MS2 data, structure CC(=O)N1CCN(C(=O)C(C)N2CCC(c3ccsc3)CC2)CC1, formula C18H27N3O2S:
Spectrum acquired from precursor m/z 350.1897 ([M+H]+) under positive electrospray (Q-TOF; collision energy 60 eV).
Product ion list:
84.0820 38 C5H10N+
91.0554 4 C7H7+
97.0115 21 C5H5S+
103.0552 9
109.0117 65 C6H5S+
111.0269 2 C6H7S+
123.0272 5 C7H7S+
135.0266 5 C8H7S+
137.0426 29 C8H9S+
149.0434 2 C9H9S+
151.0582 3 C9H11S+
194.1003 100 C11H16NS+
